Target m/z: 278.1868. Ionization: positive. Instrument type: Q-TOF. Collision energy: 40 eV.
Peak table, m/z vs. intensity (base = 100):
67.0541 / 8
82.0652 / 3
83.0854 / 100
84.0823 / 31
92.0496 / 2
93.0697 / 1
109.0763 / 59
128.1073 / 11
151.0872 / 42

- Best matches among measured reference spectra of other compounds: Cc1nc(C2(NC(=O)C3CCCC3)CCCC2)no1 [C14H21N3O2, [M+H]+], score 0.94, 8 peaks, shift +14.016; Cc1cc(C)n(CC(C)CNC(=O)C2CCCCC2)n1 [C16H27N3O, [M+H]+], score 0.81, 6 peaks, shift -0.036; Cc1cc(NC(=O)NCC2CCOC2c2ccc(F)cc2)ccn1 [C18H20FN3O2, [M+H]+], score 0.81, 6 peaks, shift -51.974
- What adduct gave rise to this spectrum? [M+H]+
- exact_mass_neutral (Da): 277.1790
- Candidate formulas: C8H23N9S (-0.7 ppm), C15H23N3O2 (+1.8 ppm), C12H24FN3O3 (-2.3 ppm), C13H28NO3P (-4.2 ppm), C14H28ClNO2 (-4.8 ppm); 7 CHNOPSFCl formulas within 10 ppm
- Best-fit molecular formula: C15H23N3O2
- Major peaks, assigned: 151.0872 C8H11N2O+, 128.1073 C7H14NO+, 109.0763 C6H9N2+, 84.0823 C5H10N+, 83.0854 C6H11+, 82.0652 C5H8N+, 67.0541 C5H7+
- Structure, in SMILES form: Cc1nc(C2(NC(=O)C3CCCCC3)CCCC2)no1
